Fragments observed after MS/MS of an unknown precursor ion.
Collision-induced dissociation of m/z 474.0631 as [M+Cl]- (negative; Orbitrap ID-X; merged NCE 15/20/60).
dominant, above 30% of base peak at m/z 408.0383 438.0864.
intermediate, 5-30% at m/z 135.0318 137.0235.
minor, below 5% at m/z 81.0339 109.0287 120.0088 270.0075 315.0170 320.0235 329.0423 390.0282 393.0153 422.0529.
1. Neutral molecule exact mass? 439.0935
2. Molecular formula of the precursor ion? C22H18Cl2N3O5-
3. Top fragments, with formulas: 438.0864 C22H17ClN3O5-, 408.0383 C20H11ClN3O5-
4. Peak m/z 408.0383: C20H11ClN3O5-
5. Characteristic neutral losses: ClH (hydrogen chloride) to 438.0864
6. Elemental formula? C22H18ClN3O5
7. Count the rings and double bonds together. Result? 15
8. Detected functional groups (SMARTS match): amide; methoxy; benzene ring; pyridine; aryl chloride
9. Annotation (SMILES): COc1cc(C(=O)Nc2ccc(Cl)c(-c3nc4ncccc4o3)c2)cc(OC)c1OC
